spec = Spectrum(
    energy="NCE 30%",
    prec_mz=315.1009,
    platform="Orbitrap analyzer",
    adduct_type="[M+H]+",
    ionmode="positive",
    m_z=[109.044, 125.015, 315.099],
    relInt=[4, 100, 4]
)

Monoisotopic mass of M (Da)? 314.0934
Proposed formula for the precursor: C16H16ClN4O+
Identify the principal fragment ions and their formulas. 125.015 C7H6Cl+
m/z 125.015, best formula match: C7H6Cl+
Product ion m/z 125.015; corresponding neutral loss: C9H10N4O
Which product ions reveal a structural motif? 125.015 = chlorobenzyl
Which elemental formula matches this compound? C16H15ClN4O
Rings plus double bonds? 11
Key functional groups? amide, benzene ring, pyrazole, pyrimidine, aryl chloride
Top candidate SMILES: n12nccc1nc(C(=O)NCc1ccccc1Cl)cc2CC
